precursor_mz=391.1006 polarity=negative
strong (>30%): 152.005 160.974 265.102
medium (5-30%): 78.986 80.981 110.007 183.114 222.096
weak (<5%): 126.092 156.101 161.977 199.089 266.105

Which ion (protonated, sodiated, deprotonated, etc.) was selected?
[M+HCOO]-
Determine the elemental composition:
C14H22N2O4S2
Translate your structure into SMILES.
COCC1(CNC(=O)NCc2ccc(S(C)(=O)=O)s2)CCC1
Which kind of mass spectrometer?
Bruker timsTOF Pro 2
CE:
40 eV
Collision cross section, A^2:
192.4
